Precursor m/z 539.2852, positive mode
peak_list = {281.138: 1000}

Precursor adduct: [2M+Na]+
Elemental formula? C14H18N4O
Determine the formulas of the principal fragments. 281.138 C14H18N4NaO+
MS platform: Bruker timsTOF Pro 2
Collision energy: 20 eV
Collision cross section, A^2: 221.4
